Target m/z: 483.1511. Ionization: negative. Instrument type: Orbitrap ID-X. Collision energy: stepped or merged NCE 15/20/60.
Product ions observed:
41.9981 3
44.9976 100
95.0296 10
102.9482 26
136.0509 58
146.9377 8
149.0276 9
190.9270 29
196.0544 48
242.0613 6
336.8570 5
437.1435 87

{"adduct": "[M+HCOO]-", "formula": "C23H23FN4O2S", "smiles": "CC(NC(=O)c1ccc(Oc2nccnc2N2CCSCC2)cc1)c1ccc(F)cc1"}
